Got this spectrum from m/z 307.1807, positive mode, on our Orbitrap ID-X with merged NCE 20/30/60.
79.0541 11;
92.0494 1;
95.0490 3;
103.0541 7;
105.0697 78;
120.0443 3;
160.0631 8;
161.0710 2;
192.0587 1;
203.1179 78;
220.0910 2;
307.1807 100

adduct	[M+H]+
neutral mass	306.1732
candidate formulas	C20H22N2O (+0.7 ppm), C12H23F5N2O (+1.2 ppm), C17H23FN2O2 (-3.0 ppm), C18H27O2P (-4.7 ppm); 9 CHNOPSFCl formulas within 5 ppm
formula	C20H22N2O
smiles	C(CCC)c1nc2ccccc2c(=O)n1CCc1ccccc1
